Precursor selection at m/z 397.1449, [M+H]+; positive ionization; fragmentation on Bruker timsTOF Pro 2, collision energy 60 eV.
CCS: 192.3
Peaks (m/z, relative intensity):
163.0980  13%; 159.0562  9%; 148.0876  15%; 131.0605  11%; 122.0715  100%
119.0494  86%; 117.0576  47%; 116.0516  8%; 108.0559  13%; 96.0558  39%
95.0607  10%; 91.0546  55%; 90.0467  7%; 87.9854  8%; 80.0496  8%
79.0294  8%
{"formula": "C19H20N6O2S", "groups": "amide; aniline nitrogen; thioether; benzene ring; piperazine; pyrimidine", "smiles": "Cc1ccc(-c2nnc(SCC(=O)N3CCN(c4ncccn4)CC3)o2)cc1"}
